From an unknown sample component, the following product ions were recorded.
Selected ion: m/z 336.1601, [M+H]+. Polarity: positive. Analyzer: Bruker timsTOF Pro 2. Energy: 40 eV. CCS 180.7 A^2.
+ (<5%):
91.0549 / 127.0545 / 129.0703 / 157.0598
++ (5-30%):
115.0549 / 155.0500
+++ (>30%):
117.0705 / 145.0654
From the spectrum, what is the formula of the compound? C21H21NO3
Functional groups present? carboxylic acid; amide; benzene ring; pyrrolidine
Assigned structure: c1(C2CN(C(=O)c3cccc4c3CCC4)CC2C(=O)O)ccccc1
